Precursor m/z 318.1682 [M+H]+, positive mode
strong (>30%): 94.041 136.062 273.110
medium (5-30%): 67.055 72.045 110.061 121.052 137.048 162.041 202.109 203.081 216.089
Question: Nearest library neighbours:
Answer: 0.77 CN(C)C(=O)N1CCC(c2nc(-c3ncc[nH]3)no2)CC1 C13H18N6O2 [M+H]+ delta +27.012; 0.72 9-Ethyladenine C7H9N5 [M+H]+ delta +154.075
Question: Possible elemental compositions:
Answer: C16H22F3NO2 (+2.1 ppm), C14H19N7O2 (+2.8 ppm), C13H24ClN5O2 (-2.9 ppm), C9H25FN5O4P (-6.0 ppm), C13H23N3O6 (+7.1 ppm); 31 CHNOPSFCl formulas within 10 ppm
Question: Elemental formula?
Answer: C14H19N7O2
Question: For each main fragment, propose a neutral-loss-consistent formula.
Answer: 273.110 C12H13N6O2+, 162.041 C6H4N5O+, 136.062 C5H6N5+, 121.052 C5H5N4+, 110.061 C6H8NO+, 94.041 C4H4N3+, 72.045 C3H6NO+, 67.055 C5H7+
Question: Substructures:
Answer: urea; piperidine; pyrimidine
Question: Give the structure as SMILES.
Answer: CN(C)C(=O)N1CCC(c2nc(-c3nccc(N)n3)no2)CC1
Question: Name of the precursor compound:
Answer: 4-[3-(4-aminopyrimidin-2-yl)-1,2,4-oxadiazol-5-yl]-N,N-dimethylpiperidine-1-carboxamide
Question: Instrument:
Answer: Bruker timsTOF Pro 2
Question: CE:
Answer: 40 eV
Question: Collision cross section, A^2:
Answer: 170.5
